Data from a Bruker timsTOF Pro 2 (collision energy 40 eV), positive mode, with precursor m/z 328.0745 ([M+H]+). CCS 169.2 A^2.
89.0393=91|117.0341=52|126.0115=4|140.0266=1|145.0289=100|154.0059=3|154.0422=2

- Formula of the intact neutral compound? C18H14ClNO3
- Top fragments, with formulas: 154.0059 C7H5ClNO+; 145.0289 C9H5O2+; 126.0115 C6H5ClN+; 117.0341 C8H5O+
- Double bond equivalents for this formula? 12
- Putative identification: N-(2-chlorophenyl)-N-ethyl-1-oxo-1H-isochromene-3-carboxamide
- SMILES: CCN(C(=O)c1cc2ccccc2c(=O)o1)c1ccccc1Cl
